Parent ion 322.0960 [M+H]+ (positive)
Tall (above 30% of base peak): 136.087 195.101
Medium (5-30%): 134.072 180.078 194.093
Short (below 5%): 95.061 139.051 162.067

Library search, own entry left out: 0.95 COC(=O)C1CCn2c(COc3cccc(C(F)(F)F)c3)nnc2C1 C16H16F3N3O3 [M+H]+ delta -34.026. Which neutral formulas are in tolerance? C15H16ClN3O3 (+2.2 ppm), C9H18ClF2N3O5 (-4.9 ppm), C16H11N5O3 (+7.9 ppm), C12H20ClN3O3S (-8.3 ppm), C8H21ClFN5OS2 (+8.5 ppm); 68 CHNOPSFCl formulas within 10 ppm. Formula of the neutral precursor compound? C15H16ClN3O3. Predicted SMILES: COC(=O)C1CCn2c(COc3ccc(Cl)cc3)nnc2C1. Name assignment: methyl 3-[(4-chlorophenoxy)methyl]-5H,6H,7H,8H-[1,2,4]triazolo[4,3-a]pyridine-7-carboxylate. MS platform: Bruker timsTOF Pro 2. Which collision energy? 40 eV. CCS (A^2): 174.7.
